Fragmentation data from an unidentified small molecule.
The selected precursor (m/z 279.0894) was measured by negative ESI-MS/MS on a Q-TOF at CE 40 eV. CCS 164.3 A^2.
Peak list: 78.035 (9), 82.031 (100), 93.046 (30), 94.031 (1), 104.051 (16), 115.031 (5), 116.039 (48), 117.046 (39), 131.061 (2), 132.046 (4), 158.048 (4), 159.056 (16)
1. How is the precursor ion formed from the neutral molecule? [M-H]-
2. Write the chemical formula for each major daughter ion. 117.046 C7H5N2-, 116.039 C7H4N2-, 82.031 C4H4NO-
3. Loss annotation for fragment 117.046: C8H6N2O2
4. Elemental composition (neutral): C15H12N4O2
5. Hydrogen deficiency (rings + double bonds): 12
6. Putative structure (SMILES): Cc1onc(-c2ccncc2)c1C(=O)Nc1ccncc1
